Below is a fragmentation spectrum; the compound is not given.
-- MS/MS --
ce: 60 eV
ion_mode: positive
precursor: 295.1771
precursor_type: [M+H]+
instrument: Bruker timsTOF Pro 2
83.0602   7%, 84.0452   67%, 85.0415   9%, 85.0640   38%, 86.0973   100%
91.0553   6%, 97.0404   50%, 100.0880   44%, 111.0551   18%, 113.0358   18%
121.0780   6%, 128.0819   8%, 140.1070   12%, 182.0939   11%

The [M+H]+ assignment implies a neutral mass of 295.1771 - 1.0073 = 294.1698 Da.
10 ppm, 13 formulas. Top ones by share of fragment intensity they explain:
C11H23FN4O4 -1.7 ppm, 96%
C14H22N4O3 +2.2 ppm, 100%
C12H27N2O4P -3.5 ppm, 81%
C8H23N8O2P +5.7 ppm, 96%
On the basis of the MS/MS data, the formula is C14H22N4O3 (+2.2 ppm; 6 rings and double bonds).
Annotated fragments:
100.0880 C4H10N3+, loss of C10H13NO3
97.0404 C4H5N2O+, loss of C10H18N2O2
86.0973 C5H12N+, loss of C9H11N3O3
85.0640 C5H9O+, loss of C9H14N4O2
84.0452 C4H6NO+, loss of C10H17N3O2
Conclusion: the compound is CC(C)CN1CC(C(=O)N(C)CCc2ncon2)CC1=O, formula C14H22N4O3.
